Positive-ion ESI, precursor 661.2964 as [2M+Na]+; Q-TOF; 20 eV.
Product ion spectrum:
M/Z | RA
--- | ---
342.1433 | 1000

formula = C16H21N3O4
